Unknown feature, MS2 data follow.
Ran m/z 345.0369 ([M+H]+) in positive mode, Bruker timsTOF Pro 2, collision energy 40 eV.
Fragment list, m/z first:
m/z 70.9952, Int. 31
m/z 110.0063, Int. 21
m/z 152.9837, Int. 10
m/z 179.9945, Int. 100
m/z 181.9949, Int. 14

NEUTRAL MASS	344.0289
PRECURSOR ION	C16H13N2O3S2+
FRAGMENTS	179.9945 C8H6NS2+
FORMULA	C16H12N2O3S2
RDBE	12
GROUPS	lactam, benzene ring, thiophene, thiazole
SMILES	O=C1COc2cccc(OCc3csc(-c4cccs4)n3)c2N1
